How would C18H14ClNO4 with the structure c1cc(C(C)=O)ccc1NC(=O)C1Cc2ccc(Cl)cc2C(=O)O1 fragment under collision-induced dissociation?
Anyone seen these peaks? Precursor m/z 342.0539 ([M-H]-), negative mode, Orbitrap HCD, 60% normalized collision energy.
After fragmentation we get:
large (over 30%): 134.0603
medium (5 to 30%): 41.9980 92.0499 160.0394
small (up to 5%): 41.0027
